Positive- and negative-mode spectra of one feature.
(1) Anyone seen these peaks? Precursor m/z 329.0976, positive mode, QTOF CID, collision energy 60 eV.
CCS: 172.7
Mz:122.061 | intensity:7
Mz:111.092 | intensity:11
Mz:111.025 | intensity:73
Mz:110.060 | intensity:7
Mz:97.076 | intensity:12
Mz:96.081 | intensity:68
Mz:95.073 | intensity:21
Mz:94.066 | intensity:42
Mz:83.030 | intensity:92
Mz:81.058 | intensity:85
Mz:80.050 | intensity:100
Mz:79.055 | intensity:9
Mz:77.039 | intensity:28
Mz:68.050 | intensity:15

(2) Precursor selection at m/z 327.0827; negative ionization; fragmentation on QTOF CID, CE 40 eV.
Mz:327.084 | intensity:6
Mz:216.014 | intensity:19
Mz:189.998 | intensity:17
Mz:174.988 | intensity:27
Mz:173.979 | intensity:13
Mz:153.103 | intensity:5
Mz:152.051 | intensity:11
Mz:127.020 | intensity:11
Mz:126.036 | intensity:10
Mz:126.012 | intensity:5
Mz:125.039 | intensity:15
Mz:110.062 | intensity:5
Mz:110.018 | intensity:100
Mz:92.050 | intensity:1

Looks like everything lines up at 328.0903 from 329.0976 as [M+H]+, 328.0900 from 327.0827 as [M-H]- neutral.
Composition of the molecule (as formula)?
C14H17FN2O4S
What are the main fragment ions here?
from the [M-H]- precursor, 216.014 C8H7FNO3S-; 189.998 C6H5FNO3S-; 174.988 C6H4FO3S-; 173.979 C6H3FO3S-; 110.018 C6H3FO-
Elucidated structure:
Cc1noc(C)c1CC(C)NS(=O)(=O)c1cc(O)cc(F)c1
